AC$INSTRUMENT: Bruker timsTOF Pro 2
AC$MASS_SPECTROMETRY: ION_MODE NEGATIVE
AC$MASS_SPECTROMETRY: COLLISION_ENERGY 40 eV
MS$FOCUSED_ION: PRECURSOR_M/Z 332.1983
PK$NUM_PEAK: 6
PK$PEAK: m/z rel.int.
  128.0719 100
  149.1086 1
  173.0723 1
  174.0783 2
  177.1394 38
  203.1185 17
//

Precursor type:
[M-H]-
What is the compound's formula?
C18H27N3O3
Top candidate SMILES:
CCC(C)c1nc(C)c(CC(=O)N2CCC(C)(C(=O)O)C2)c(C)n1
State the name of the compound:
1-{2-[2-(butan-2-yl)-4,6-dimethylpyrimidin-5-yl]acetyl}-3-methylpyrrolidine-3-carboxylic acid
